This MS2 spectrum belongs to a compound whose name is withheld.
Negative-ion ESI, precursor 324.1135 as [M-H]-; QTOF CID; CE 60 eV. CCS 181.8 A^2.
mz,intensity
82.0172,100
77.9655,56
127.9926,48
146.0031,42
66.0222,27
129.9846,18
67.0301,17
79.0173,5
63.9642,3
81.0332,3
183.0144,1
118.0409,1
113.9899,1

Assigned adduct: [M-H]-. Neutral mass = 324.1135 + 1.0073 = 325.1208 Da.
Mass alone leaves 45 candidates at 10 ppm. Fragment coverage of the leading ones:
C13H19N5O3S -0.3 ppm, 100%
C10H20FN5O4S -3.8 ppm, 99%
C12H24ClN3O3S -5.9 ppm, 99%
Parsimony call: C13H19N5O3S (-0.3 ppm, RDBE 7) beats C10H20FN5O4S, which covers the fragments equally but needs more heteroatom kinds.
Fragment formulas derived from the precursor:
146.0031 C3H4N3O2S-, loss of C10H14N2O
127.9926 C3H2N3OS-, loss of C10H16N2O2
79.0173 C5H3O-, loss of C8H15N5O2S
77.9655 NO2S-, loss of C13H18N4O
67.0301 C3H3N2-, loss of C10H15N3O3S
66.0222 C3H2N2-, loss of C10H16N3O3S
63.9642 O2S-, loss of C13H18N5O
The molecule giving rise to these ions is C1(NS(=O)(=O)c2ncc[nH]2)CCCOC1c1cnn(CC)c1 (C13H19N5O3S).
